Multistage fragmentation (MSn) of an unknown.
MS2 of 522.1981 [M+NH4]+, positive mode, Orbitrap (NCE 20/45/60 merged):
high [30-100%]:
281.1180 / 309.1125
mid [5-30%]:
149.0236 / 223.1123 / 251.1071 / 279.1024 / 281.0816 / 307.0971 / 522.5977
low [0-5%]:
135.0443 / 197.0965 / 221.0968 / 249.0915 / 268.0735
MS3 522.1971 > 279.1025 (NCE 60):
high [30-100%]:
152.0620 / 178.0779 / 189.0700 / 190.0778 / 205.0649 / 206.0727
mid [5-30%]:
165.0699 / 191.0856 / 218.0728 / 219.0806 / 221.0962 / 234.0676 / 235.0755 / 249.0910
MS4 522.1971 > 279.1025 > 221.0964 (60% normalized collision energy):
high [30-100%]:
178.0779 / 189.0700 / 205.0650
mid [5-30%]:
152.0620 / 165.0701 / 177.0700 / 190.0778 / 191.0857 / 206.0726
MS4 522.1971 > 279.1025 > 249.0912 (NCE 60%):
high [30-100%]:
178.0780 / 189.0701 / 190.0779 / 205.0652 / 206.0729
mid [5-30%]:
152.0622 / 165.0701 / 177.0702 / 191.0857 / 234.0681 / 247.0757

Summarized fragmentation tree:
C25H32NO11+ -(C7H17NO8)-> C18H15O3+ -(C2H2O2)-> C16H13O+
C25H32NO11+ -(C7H17NO8)-> C18H15O3+ -(CH2O)-> C17H13O2+
{"formula": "C25H28O11", "class": "Phenylpropanoids and polyketides / 2-arylbenzofuran flavonoids", "np_class": "Shikimates and Phenylpropanoids / Lignans / Neolignans", "smiles": "COc1cc(C(O)CCOC2OC(CO)C(O)C(O)C2O)cc2cc(-c3ccc4c(c3)OCO4)oc12"}
